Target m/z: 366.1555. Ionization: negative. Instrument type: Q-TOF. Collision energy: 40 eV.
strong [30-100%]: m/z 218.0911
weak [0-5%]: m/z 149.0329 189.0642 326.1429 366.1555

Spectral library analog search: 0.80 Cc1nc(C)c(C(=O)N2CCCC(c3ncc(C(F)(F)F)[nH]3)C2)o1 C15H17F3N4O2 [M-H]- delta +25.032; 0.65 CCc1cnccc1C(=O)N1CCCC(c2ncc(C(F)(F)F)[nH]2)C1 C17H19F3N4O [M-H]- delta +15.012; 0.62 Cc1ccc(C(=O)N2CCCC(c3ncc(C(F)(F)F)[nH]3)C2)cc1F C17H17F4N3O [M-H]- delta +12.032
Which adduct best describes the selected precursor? [M-H]-
What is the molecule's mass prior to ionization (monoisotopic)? 367.1620
Assigned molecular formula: C17H20F3N5O
Q: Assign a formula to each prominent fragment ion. 218.0911 C9H11F3N3-
RDBE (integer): 9
Putative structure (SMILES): c1n[nH]c2c1CC(C(=O)N1CCCC(c3cc(C(F)(F)F)[nH]n3)C1)CC2
